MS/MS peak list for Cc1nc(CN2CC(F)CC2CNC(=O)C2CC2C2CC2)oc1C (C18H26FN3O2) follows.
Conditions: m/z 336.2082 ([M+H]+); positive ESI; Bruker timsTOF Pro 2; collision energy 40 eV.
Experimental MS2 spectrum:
79.054:83[C6H7+] 81.070:249[C6H9+] 94.065:122[C6H8N+] 102.072:178[C5H9FN+] 110.060:999[C6H8NO+] 114.072:78[C6H9FN+] 131.098:175[C6H12FN2+] 210.129:129[C12H17FNO+]
Collision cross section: 183.1
